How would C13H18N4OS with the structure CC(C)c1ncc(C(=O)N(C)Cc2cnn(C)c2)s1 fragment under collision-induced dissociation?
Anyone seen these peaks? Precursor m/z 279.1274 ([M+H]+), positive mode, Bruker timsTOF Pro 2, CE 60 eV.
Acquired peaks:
strong (>30%): 95.061 [C5H7N2+] 112.022 [C5H6NS+] 113.030 [C5H7NS+]
medium (5-30%): 127.046 [C6H9NS+] 128.054 [C6H10NS+] 140.017 [C6H6NOS+] 167.027 [C7H7N2OS+] 206.075
Collision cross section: 168.0
